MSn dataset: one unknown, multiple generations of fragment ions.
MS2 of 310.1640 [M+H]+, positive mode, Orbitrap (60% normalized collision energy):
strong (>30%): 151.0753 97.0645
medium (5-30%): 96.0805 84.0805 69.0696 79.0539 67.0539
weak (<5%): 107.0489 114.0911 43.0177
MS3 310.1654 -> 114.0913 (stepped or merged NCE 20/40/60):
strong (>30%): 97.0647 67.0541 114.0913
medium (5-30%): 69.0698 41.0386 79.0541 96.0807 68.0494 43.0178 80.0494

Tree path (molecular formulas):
C16H24NO5+ -(C10H12O4)-> C6H12NO+
What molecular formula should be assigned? C16H23NO5
Which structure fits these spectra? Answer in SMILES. COc1ccc(CC(=O)NCC2(O)CCOCC2)cc1OC
